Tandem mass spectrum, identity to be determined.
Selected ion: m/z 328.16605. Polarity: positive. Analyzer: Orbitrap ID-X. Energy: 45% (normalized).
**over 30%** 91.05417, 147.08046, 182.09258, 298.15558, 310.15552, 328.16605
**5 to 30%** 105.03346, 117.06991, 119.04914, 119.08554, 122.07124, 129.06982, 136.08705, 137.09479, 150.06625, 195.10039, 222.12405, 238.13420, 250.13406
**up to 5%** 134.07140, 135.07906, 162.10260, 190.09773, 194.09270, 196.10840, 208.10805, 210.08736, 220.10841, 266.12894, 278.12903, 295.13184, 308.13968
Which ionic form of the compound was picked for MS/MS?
[M+H]+
Molecular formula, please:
C18H21N3O3
Detected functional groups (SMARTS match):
ester, methoxy, benzene ring
Which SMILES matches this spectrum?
C1(c2ccccc2)CCOC1c1nnc2n1CC(C(=O)OC)CC2
